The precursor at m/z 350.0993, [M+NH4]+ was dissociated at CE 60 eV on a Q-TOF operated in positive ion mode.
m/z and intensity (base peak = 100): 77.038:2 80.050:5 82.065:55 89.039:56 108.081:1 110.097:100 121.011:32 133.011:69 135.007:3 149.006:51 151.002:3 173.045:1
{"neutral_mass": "332.0653", "precursor_ion": "C16H20N3O2S2+", "fragments": "133.011 C8H5S+, 110.097 C7H12N+, 89.039 C7H5+, 82.065 C5H8N+, 80.050 C5H6N+", "formula": "C16H16N2O2S2", "rdbe": "10", "groups": "nitrile; sulfonamide; benzene ring; thiophene", "smiles": "N#CC1(N(C2CC2)S(=O)(=O)c2csc3ccccc23)CCC1"}
